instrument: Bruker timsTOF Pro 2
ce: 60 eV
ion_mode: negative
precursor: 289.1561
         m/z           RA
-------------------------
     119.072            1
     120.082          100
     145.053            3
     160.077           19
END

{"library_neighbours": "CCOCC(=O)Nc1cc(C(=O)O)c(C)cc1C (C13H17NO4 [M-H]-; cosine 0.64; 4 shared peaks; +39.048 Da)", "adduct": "[M-H]-", "neutral_mass": "290.1630", "formula": "C16H22N2O3", "fragments": "160.077 C10H10NO-; 145.053 C9H7NO-; 120.082 C8H10N-", "rdbe": "7", "smiles": "O=C(CN1CCCC1(C)C(=O)O)Nc1cc(C)cc(C)c1", "name": "1-{[(3,5-dimethylphenyl)carbamoyl]methyl}-2-methylpyrrolidine-2-carboxylic acid"}
